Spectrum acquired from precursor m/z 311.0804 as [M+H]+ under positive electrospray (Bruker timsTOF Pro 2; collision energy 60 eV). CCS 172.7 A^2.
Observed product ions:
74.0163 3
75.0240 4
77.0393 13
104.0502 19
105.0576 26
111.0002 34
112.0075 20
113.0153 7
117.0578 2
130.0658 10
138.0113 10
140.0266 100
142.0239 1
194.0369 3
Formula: C14H15ClN2O4
Smiles: O=C(O)CCNC(=O)C1CC(=O)N(c2ccc(Cl)cc2)C1
